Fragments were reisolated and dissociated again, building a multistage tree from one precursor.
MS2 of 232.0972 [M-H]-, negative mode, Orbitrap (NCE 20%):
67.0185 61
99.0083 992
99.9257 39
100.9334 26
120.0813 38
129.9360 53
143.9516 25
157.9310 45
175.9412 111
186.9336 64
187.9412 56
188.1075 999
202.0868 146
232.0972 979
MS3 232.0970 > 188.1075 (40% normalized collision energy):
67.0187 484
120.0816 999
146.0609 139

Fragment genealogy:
C13H14NO3- -(CO2)-> C12H14NO-
Question: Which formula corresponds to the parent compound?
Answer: C13H15NO3
Question: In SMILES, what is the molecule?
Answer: Cc1cccc(N2CC(C(=O)O)CC2=O)c1C
